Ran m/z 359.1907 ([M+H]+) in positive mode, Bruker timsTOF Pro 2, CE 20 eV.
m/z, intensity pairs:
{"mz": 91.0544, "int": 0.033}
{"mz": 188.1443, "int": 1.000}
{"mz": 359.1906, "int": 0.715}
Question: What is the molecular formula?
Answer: C19H26N4OS
Question: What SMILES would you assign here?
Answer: CC1CC(N(C)C(=O)c2csc(CN)n2)CCN1Cc1ccccc1
